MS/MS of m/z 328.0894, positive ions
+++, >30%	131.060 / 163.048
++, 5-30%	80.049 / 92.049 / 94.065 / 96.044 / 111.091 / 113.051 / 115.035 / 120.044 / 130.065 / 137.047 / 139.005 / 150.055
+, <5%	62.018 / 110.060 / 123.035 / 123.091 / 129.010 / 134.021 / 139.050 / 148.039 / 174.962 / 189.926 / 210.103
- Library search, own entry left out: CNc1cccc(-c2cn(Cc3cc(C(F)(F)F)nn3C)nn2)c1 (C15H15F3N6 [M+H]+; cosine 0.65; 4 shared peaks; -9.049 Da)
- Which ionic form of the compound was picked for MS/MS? [M+H]+
- Monoisotopic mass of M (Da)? 327.0831
- Composition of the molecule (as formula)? C14H12F3N3O3
- Annotate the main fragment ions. 163.048 C6H6F3N2+; 150.055 C8H8NO2+; 137.047 C7H7NO2+; 120.044 C7H6NO+; 96.044 C5H6NO+; 94.065 C6H8N+; 92.049 C6H6N+; 80.049 C5H6N+
- Instrument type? Orbitrap ID-X
- CE: NCE 60%
